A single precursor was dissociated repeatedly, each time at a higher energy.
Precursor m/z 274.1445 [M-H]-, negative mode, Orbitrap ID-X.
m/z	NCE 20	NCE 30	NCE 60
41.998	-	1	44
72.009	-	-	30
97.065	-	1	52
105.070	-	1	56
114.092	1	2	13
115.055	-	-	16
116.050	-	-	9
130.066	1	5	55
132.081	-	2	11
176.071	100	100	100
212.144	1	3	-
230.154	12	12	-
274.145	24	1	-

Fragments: 230.154 C15H20NO-, 176.071 C10H10NO2-, 132.081 C9H10N-, 130.066 C9H8N-, 115.055 C9H7-, 114.092 C6H12NO-, 105.070 C8H9-, 97.065 C6H9O-
Formula: C16H21NO3
Smiles: CC(C)(C)CC(=O)N1Cc2ccccc2CC1C(=O)O
